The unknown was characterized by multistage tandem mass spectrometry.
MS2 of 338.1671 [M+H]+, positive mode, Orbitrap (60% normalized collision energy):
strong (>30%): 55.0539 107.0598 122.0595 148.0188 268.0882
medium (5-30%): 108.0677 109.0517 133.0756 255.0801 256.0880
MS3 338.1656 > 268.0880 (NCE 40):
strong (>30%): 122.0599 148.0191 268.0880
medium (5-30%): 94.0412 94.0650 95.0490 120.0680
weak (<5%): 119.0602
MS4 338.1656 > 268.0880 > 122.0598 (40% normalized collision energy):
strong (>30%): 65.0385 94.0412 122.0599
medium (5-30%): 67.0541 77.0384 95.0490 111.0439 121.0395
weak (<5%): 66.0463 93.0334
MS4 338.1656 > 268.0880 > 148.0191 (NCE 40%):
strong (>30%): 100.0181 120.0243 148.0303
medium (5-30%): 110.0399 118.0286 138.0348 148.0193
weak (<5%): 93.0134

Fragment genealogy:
C20H21FN3O+ -(C5H10)-> C15H11FN3O+ -(C8H3FN2)-> C7H8NO+
C20H21FN3O+ -(C5H10)-> C15H11FN3O+ -(C7H8N2)-> C8H3FNO+
FORMULA: C20H20FN3O
SMILES: CC1CCCCN1c1ccc(NC(=O)c2ccc(C#N)cc2F)cc1
